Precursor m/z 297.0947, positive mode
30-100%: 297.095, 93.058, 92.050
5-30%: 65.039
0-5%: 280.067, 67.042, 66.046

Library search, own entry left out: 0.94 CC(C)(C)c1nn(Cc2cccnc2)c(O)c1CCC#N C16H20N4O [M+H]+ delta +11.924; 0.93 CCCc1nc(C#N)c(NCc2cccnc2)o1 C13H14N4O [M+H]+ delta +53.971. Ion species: [M+H]+. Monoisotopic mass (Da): 296.0874. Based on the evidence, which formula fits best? C16H10F2N4. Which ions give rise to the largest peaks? 92.050 C6H6N+. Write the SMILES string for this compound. N#Cc1cnc2c(F)cc(F)cc2c1NCc1cccnc1. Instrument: Bruker timsTOF Pro 2. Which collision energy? 20/40/60 eV combined. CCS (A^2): 168.8.
